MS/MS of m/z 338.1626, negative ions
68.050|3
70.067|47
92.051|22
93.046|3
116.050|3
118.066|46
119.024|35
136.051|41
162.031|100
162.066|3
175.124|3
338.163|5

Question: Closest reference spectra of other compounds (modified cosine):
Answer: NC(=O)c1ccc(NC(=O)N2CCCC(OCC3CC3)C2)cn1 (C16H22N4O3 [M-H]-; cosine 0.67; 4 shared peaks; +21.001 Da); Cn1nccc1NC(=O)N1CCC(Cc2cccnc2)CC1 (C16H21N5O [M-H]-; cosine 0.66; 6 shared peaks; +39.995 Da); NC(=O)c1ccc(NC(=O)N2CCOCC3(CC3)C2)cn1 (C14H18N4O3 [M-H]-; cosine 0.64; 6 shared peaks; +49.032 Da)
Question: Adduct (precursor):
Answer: [M-H]-
Question: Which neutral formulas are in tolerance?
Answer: C18H21N5O2 (+1.0 ppm), C10H22F5N5O2 (+1.5 ppm), C13H21F4N5O (+4.9 ppm), C10H26ClN9S (-6.4 ppm), C14H27ClFN3O3 (-7.7 ppm); 33 CHNOPSFCl formulas within 10 ppm
Question: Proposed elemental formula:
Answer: C18H21N5O2
Question: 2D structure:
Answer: NC(=O)c1ccc(NC(=O)N2CCCN(c3ccccc3)CC2)cn1
Question: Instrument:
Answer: Bruker timsTOF Pro 2
Question: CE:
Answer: 40 eV
Question: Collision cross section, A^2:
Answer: 186.4
